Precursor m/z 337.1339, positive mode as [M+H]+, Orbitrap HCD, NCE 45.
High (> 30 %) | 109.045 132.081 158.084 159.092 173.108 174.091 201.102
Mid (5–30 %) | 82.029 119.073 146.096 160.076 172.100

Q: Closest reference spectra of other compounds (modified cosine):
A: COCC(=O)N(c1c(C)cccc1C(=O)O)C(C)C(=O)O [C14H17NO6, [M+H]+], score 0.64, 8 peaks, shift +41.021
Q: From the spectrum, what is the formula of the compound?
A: C20H17FN2O2
Q: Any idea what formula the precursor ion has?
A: C20H18FN2O2+
Q: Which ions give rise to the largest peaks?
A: 201.102 C12H13N2O+; 173.108 C11H13N2+; 159.092 C10H11N2+; 158.084 C10H10N2+; 109.045 C7H6F+
Q: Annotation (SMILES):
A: Cc1cc(-c2ccc3c(c2)CCN3C(=O)Cc2ccc(F)cc2)on1
Q: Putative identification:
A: 2-(4-FLUOROPHENYL)-1-[5-(3-METHYL-1,2-OXAZOL-5-YL)-2,3-DIHYDRO-1H-INDOL-1-YL]ETHAN-1-ONE
